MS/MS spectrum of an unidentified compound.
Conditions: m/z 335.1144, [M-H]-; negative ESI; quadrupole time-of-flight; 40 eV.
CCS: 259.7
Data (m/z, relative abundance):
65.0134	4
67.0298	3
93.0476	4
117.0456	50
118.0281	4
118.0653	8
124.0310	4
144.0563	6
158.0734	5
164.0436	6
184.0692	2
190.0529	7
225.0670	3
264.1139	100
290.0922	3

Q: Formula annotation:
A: C18H16N4O3
Q: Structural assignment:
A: O=C(O)CCc1ccc(NC(=O)c2cc(-n3cccn3)ccn2)cc1
